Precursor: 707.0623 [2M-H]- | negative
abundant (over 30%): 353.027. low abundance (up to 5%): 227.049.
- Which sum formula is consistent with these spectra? C14H14N2O5S2
- Any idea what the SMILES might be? NC(=O)CCN(c1ccccc1)S(=O)(=O)c1cc(C(=O)O)cs1
- MS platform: Bruker timsTOF Pro 2
- Energy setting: 20 eV
- Collision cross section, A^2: 243.6
